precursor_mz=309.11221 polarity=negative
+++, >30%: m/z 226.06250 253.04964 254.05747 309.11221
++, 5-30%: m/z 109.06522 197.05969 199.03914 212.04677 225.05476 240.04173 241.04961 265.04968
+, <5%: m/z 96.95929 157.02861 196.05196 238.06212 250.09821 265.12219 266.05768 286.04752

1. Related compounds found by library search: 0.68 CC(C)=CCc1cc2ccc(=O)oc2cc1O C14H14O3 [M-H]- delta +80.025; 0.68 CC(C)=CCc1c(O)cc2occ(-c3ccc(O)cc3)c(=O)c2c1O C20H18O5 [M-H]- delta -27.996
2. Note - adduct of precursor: [M-H]-
3. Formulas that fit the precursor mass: C14H19ClN4O2 (-0.5 ppm), C12H23FN2O2S2 (+3.2 ppm), C19H18O4 (-3.3 ppm); 24 CHNOPSFCl formulas within 5 ppm
4. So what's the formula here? C19H18O4
5. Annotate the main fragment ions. 254.05747 C15H10O4-; 253.04964 C15H9O4-; 241.04961 C14H9O4-; 240.04173 C14H8O4-; 226.06250 C14H10O3-; 225.05476 C14H9O3-; 212.04677 C13H8O3-; 197.05969 C13H9O2-
6. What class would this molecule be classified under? Phenylpropanoids and polyketides > 2-arylbenzofuran flavonoids
7. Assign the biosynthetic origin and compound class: Shikimates and Phenylpropanoids; Isoflavonoids; 2-arylbenzofurans
8. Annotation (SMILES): CC(C)=CCc1c(O)cc(-c2cc3ccc(O)cc3o2)cc1O
9. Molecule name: Moracin C
10. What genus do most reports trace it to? Morus
11. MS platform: Orbitrap ID-X
12. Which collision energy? 45% (normalized)
